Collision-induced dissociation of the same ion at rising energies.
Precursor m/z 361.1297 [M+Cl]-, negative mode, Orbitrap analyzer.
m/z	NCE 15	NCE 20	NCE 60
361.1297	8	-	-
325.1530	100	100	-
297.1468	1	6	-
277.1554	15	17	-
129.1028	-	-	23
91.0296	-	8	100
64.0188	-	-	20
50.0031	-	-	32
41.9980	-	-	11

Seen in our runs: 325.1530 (C15H17N8O-) tops the low-energy scan, 91.0296 (C5H3N2-) tops the high-energy scan.
Fragment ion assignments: 325.1530 C15H17N8O-, 129.1028 C6H13N2O-, 91.0296 C5H3N2-, 64.0188 C4H2N-, 50.0031 C3N-, 41.9980 CNO-. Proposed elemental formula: C15H18N8O. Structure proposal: CN1CC(NC(=O)c2ccn3nnnc3c2)C(c2cncn2C)C1.
